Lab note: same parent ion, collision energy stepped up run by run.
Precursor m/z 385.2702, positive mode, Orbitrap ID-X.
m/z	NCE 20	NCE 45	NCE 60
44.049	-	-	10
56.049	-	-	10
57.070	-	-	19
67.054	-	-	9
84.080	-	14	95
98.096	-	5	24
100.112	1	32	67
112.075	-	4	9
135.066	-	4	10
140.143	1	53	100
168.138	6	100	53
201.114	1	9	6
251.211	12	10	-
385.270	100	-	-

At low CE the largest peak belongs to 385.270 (C21H33N6O+); by high CE, 140.143 (C9H18N+) is largest.
Ionized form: [M+H]+. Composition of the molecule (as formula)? C21H32N6O. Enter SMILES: CC(C)CN1CCCC(C(=O)NCC(Nc2ncnn3cccc23)C2CC2)C1.
